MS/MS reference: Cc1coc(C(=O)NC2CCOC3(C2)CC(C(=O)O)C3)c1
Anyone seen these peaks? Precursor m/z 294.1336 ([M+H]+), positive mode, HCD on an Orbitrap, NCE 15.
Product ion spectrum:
#m/z|intensidade
126.055|1000
164.070|433
93.070|239
294.133|223
276.123|131
151.075|116
169.086|70
182.081|66
162.033|55
121.065|52
179.087|48
109.029|35
